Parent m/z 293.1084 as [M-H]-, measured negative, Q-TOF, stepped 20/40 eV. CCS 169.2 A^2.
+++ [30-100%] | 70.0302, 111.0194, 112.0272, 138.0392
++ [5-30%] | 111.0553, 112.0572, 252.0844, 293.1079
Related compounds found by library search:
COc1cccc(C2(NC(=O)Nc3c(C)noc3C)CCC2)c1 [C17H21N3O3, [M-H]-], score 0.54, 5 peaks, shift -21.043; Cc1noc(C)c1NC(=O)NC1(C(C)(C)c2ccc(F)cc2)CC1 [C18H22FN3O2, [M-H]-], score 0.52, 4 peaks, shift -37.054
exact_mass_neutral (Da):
294.1150
Formulas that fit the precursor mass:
C13H18N4O2S (+2.1 ppm), C8H13F3N8O (-2.6 ppm), C12H20ClFN2O3 (+3.5 ppm), C15H16F2N2O2 (-7.8 ppm); 31 CHNOPSFCl formulas within 10 ppm
Give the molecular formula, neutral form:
C13H18N4O2S
Looking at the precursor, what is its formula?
C13H17N4O2S-
Major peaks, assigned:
138.0392 C7H8NS-, 111.0553 C5H7N2O-
Structure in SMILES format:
CCC(C)(NC(=O)Nc1c(C)noc1C)c1nccs1
Best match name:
3-(3,5-dimethyl-1,2-oxazol-4-yl)-1-[2-(1,3-thiazol-2-yl)butan-2-yl]urea
